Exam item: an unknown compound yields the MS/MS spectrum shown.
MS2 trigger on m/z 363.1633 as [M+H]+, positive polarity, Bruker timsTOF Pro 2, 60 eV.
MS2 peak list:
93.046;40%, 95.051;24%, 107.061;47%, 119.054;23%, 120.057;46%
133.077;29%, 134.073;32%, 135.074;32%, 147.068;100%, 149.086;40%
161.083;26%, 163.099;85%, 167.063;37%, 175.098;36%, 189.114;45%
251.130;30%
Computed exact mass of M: 362.1554
Precursor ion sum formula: C18H21F2N4O2+
Propose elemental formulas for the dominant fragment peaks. 175.098 C9H11N4+
Determine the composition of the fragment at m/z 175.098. C9H11N4+
m/z 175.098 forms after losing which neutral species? C9H10F2O2
Provide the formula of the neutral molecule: C18H20F2N4O2
RDBE: 10
Moieties: aniline nitrogen, benzene ring, morpholine, pyrimidine
Which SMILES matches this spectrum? FC(F)Oc1cccc(C2CN(c3cc(NC4CC4)ncn3)CCO2)c1
Name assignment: N-cyclopropyl-6-{2-[3-(difluoromethoxy)phenyl]morpholin-4-yl}pyrimidin-4-amine
